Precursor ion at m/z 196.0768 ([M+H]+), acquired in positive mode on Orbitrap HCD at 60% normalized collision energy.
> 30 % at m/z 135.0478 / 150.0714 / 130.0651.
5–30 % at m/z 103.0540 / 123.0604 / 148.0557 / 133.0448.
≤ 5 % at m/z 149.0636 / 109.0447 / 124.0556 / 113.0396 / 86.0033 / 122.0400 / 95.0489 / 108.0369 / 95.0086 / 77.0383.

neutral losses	CH2O2 (formic acid (or H2O + CO)) to 150.0714
formula	C10H10FNO2
smiles	O=C(O)C1CCNc2cc(F)ccc21
